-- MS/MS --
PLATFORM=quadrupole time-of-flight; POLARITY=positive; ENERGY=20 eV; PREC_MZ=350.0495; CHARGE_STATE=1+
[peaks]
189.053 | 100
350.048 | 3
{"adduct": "[M+H]+", "neutral_mass": "349.0418", "formula": "C14H14F3NO2S2", "fragments": "189.053 C9H8F3O+", "smiles": "C(Oc1ccc(CS(=O)Cc2csc(C)n2)cc1)C(F)(F)F"}
